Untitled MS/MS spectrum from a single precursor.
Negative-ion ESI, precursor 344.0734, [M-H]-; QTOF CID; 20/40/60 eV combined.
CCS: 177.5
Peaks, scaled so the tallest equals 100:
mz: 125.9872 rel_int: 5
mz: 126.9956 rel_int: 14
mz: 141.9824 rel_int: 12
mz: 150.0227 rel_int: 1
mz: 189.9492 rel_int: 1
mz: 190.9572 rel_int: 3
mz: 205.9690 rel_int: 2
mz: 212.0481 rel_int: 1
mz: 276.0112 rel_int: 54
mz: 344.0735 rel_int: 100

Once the [M-H]- adduct is accounted for, M = 344.0734 + 1.0073 = 345.0807 Da.
Accurate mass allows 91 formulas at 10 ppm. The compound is C15H20ClNO4S (+1.5 ppm, 6 rings plus double bonds).
Can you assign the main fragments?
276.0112 C10H11ClNO4S-, loss of C5H8
190.9572 C6H4ClO3S-, loss of C9H15NO
126.9956 C6H4ClO-, loss of C9H15NO3S
Confirmed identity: 5-chloro-2-(2-cyclopropylethoxy)-N-(oxolan-3-yl)benzene-1-sulfonamide, C15H20ClNO4S, O=S(=O)(NC1CCOC1)c1cc(Cl)ccc1OCCC1CC1
